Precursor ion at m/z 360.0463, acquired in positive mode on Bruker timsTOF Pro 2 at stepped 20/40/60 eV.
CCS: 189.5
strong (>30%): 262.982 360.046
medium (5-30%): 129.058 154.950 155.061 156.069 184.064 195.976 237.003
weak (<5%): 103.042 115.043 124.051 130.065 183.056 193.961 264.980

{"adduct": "[M+H]+", "neutral_mass": "359.0382", "precursor_ion": "C15H15BrN5O+", "fragments": "262.982 C11H8BrN2O+; 237.003 C10H10BrN2+; 184.064 C9H6N5+; 156.069 C10H8N2+; 155.061 C10H7N2+; 154.950 C6H4Br+", "formula": "C15H14BrN5O", "rdbe": "11", "groups": "amide, benzene ring, pyrazole, aryl bromide", "smiles": "Cc1c(C(=O)Nc2cnn(C)c2)cnn1-c1cccc(Br)c1"}
